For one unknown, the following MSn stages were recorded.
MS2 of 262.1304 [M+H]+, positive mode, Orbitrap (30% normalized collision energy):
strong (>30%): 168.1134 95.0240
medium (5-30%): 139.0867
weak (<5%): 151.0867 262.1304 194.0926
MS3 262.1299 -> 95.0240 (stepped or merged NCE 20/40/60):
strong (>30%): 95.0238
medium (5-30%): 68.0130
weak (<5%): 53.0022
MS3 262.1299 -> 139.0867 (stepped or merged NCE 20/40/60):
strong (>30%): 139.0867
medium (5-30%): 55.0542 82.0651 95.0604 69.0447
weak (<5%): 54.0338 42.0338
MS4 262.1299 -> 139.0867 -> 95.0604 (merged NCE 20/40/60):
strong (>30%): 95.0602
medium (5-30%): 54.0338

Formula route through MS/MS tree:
C12H16N5O2+ -(C8H13N3O)-> C4H3N2O+
C12H16N5O2+ -(C5H5N3O)-> C7H11N2O+ -(C2H4O)-> C5H7N2+
1. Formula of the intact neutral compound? C12H15N5O2
2. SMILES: N1(C(=O)c2cn[nH]c2)CCCC(c2nc(C)no2)C1
